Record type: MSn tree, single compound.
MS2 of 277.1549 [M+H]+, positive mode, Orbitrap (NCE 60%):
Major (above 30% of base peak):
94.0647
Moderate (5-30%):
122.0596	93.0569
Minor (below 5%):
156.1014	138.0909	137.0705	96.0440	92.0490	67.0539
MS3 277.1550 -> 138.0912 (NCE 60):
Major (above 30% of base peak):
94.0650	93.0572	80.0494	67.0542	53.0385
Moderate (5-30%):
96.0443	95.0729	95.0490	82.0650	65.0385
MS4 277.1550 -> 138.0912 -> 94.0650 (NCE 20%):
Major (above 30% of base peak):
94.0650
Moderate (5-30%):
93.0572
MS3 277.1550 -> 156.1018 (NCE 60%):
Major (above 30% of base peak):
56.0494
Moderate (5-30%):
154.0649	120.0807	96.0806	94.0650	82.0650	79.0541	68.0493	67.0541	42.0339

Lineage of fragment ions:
C15H21N2O3+ -(C7H9NO2)-> C8H12NO+ -(C2H4O)-> C6H8N+
C15H21N2O3+ -(C7H7NO)-> C8H14NO2+
FORMULA: C15H20N2O3
SMILES: c1(C(=O)N2CCC(CCC(=O)O)CC2)ccnc(C)c1
